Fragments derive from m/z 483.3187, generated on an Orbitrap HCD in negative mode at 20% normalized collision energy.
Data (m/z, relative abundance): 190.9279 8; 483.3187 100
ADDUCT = [M-H]-
CANDIDATE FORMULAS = C20H40F4N8O (-0.3 ppm), C32H46ClF (-2.5 ppm), C25H45FN4O2S (+2.6 ppm), C25H40N8O2 (-3.0 ppm), C23H49ClN2O6 (-4.0 ppm); 40 CHNOPSFCl formulas within 5 ppm
FORMULA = C25H40N8O2
